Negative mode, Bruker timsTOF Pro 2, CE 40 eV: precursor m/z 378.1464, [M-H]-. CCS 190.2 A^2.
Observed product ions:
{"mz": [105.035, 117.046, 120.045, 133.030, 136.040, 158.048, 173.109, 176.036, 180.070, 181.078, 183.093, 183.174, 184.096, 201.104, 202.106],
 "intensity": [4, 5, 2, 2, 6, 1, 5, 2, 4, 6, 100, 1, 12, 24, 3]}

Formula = C21H21N3O4
Smiles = NC(=O)c1ccccc1OCC(=O)N1c2ccccc2NC(=O)C12CCCC2
